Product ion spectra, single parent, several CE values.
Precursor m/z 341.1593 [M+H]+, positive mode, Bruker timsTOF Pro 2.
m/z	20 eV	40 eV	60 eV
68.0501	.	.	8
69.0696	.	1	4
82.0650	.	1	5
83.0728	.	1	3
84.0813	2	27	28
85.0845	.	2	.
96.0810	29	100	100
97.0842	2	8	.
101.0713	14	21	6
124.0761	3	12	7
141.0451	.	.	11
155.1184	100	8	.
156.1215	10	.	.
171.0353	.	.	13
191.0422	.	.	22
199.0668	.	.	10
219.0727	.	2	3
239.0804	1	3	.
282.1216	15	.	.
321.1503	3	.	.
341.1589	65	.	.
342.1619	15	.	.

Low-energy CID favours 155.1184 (C8H15N2O+), whereas high-energy CID favours 96.0810 (C6H10N+).
Neutral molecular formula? C16H19F3N4O. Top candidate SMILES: CNC(=O)CN1CCC(Nc2cc(C#N)ccc2C(F)(F)F)CC1.
